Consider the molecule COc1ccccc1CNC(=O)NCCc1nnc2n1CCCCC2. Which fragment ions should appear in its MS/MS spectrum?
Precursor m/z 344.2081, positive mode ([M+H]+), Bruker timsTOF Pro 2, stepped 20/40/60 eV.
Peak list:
# MAJOR [30-100%]
207.1248
# MODERATE [5-30%]
109.0640 122.0718 164.1189 181.1454 344.2090
# MINOR [0-5%]
108.0563 152.1186
CCS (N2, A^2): 172.0
